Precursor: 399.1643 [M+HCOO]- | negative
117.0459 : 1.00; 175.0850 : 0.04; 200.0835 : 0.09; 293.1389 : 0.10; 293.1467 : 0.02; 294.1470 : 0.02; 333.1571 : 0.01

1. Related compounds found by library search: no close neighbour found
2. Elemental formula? C17H21F3N4O
3. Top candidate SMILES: O=C(NCCCn1cnc2ccccc21)N1CCCC(C(F)(F)F)C1
4. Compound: N-[3-(1H-1,3-benzodiazol-1-yl)propyl]-3-(trifluoromethyl)piperidine-1-carboxamide
5. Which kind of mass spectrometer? Bruker timsTOF Pro 2
6. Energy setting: 40 eV
7. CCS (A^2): 192.3
